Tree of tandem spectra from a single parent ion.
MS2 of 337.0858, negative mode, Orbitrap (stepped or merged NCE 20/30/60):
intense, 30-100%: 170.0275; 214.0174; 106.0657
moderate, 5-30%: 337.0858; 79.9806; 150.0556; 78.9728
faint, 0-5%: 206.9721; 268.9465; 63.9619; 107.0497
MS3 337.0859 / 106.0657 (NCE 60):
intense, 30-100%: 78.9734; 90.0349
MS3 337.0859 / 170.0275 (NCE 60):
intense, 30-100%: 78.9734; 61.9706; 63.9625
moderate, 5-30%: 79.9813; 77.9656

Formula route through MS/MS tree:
C15H17N2O5S-, minus C8H9NO5S gives C7H8N-
C15H17N2O5S-, minus C8H9NO3 gives C7H8NO2S-
1. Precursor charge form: [M-H]-
2. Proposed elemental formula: C15H18N2O5S
3. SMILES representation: Cc1cc(C(=O)O)ccc1S(=O)(=O)NC(C)c1c(C)noc1C
